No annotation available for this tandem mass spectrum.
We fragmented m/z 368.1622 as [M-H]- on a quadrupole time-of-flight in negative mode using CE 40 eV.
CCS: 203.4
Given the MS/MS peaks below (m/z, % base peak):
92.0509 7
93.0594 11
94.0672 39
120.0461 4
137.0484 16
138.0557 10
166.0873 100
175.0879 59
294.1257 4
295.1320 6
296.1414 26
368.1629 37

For [M-H]- the neutral molecule weighs 368.1622 + 1.0073 = 369.1695.
Filtering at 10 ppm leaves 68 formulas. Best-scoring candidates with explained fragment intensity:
C13H23N9O2S -0.2 ppm, 100%
C17H24FN3O5 -1.4 ppm, 100%
C20H23N3O4 +1.7 ppm, 100%
Rather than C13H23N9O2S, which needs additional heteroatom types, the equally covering C20H23N3O4 is selected (+1.7 ppm, RDBE 11).
So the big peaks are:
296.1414 C17H18N3O2-, loss of C3H4O2
294.1257 C17H16N3O2-, loss of C3H6O2 (methyl acetate or propionic acid)
175.0879 C10H11N2O-, loss of C10H11NO3
166.0873 C9H12NO2-, loss of C11H10N2O2
138.0557 C7H8NO2-, loss of C13H14N2O2
137.0484 C7H7NO2-, loss of C13H15N2O2
94.0672 C6H8N-, loss of C14H14N2O4
93.0594 C6H7N-, loss of C14H15N2O4
92.0509 C6H6N-, loss of C14H16N2O4
On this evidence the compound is ethyl 2,4-dimethyl-5-{[4-(2-oxopyrrolidin-1-yl)phenyl]carbamoyl}-1H-pyrrole-3-carboxylate (C20H23N3O4), SMILES CCOC(=O)c1c(C)[nH]c(C(=O)Nc2ccc(N3CCCC3=O)cc2)c1C.
